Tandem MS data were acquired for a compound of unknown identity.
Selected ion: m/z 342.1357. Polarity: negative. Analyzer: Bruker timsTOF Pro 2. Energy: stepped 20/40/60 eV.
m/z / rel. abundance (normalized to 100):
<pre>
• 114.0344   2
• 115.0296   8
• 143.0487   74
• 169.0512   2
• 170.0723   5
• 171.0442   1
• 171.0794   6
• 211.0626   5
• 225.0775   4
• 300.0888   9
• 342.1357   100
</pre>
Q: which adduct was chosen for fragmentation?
[M-H]-
Formula:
C20H17N5O
Structural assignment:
C=CCN(Cc1cccc(C#N)c1)C(=O)c1ccc(-c2ncn[nH]2)cc1
